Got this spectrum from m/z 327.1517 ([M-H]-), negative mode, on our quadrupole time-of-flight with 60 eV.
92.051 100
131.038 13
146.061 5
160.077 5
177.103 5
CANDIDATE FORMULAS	C19H21FN2O2 (+0.8 ppm), C9H19F3N8O2 (+2.0 ppm), C16H25ClF4 (+2.7 ppm), C14H22ClFN6 (+3.4 ppm), C14H24N4O3S (+6.3 ppm); 40 CHNOPSFCl formulas within 10 ppm
FORMULA	C19H21FN2O2
FRAGMENTS	177.103 C10H13N2O-; 160.077 C10H10NO-; 146.061 C9H8NO-; 131.038 C8H5NO-
GROUPS	amide, benzene ring, aryl fluoride
SMILES	CC(C(=O)NC(C)(C)C(=O)Nc1ccccc1)c1ccccc1F
NAME	2-(2-fluorophenyl)-N-[1-methyl-1-(phenylcarbamoyl)ethyl]propanamide
